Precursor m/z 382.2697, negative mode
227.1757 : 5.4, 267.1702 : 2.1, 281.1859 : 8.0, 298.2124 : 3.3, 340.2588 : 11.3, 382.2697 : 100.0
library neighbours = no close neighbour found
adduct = [M-H]-
formula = C20H37N3O4
smiles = CCCCC(C=O)NC(=O)C(CC(C)C)NC(=O)C(CC(C)C)NC(C)=O
name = Calpain inhibitor I
instrument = Orbitrap ID-X
collision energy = NCE 20
